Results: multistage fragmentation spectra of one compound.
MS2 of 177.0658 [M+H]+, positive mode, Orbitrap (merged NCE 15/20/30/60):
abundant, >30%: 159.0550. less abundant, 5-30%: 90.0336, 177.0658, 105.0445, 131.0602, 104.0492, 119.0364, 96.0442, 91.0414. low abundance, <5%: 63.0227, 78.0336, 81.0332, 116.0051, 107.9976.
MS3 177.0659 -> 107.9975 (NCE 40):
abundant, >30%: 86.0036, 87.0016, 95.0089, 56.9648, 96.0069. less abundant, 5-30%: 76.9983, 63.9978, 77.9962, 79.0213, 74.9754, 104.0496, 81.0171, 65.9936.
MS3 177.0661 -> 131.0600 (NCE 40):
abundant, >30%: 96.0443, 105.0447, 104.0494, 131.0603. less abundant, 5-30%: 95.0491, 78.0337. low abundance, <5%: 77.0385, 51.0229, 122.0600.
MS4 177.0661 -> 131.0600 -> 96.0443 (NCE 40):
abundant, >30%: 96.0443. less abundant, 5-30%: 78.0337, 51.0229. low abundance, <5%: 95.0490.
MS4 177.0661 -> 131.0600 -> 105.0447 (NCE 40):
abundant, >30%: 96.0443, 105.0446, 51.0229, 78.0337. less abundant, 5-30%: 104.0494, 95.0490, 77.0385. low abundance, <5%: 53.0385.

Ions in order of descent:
C9H9N2O2+ -(CH2O2)-> C8H7N2+ -(C2H2)-> C6H5N2+
{"formula": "C9H8N2O2", "smiles": "Cc1nc(C(=O)O)c2ccccn12"}
